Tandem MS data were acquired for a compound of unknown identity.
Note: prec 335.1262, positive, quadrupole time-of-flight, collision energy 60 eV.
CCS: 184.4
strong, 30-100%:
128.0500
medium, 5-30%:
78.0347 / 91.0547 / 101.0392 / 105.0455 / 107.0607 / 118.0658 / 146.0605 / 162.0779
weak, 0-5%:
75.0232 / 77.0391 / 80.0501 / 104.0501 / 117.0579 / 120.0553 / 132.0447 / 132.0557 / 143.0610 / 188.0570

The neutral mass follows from [M+H]+ as 335.1262 - 1.0073 = 334.1189 Da.
At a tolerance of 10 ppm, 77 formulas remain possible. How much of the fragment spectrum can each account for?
C14H15FN6O3 -0.1 ppm, 100%
C12H17F3N6S +0.5 ppm, 100%
C17H14N6O2 +3.3 ppm, 99%
C17H22N2OS2 +4.7 ppm, 90%
Rather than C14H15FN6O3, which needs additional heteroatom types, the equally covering C17H14N6O2 is selected (+3.3 ppm, RDBE 14).
Which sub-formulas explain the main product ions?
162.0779 C7H8N5+, loss of C10H7NO2
146.0605 C9H8NO+, loss of C8H7N5O
128.0500 C9H6N+, loss of C8H9N5O2
118.0658 C8H8N+, loss of C9H7N5O2
101.0392 C8H5+, loss of C9H10N6O2
Fragmentation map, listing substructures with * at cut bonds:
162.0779 *Nc1nnc(-c2ccccn2)[nH]1
146.0605 *C1CC(=O)Nc2ccccc21
Solution: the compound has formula C17H14N6O2 and SMILES O=C1CC(C(=O)Nc2nnc(-c3ccccn3)[nH]2)c2ccccc2N1.
